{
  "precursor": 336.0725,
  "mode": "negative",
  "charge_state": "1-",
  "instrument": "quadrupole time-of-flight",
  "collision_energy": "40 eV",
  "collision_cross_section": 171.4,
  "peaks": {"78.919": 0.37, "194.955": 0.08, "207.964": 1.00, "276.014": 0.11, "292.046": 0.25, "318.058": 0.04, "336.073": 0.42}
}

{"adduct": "[M-H]-", "neutral_mass": "337.0790", "precursor_ion": "C15H19BrN3O-", "fragments": "318.058 C15H17BrN3-; 292.046 C13H15BrN3-; 276.014 C12H11BrN3-; 207.964 C8H5BrN2-; 194.955 C7H4BrN2-; 78.919 Br-", "formula": "C15H20BrN3O", "rdbe": "7", "groups": "alcohol, tertiary amine, benzene ring, pyrrolidine, imidazole, aryl bromide", "smiles": "n1c(CN2CCCC2CC(C)O)[nH]c2ccc(Br)cc12"}
